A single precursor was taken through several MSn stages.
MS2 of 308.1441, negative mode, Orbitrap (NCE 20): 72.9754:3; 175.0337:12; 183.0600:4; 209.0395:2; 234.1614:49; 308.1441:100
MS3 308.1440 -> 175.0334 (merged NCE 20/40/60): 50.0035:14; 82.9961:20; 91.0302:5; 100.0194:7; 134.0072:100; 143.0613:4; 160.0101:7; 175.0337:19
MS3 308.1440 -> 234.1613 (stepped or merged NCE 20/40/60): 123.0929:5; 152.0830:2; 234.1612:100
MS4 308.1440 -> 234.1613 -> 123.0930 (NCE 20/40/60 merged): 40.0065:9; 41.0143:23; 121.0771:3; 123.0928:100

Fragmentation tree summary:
C15H22N3O2S- -(C6H15NO2)-> C9H7N2S-
1. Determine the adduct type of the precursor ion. [M-H]-
2. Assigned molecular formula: C15H23N3O2S
3. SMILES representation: CCc1c(C)[nH]c(SCC(=O)NC2CCCCC2)nc1=O
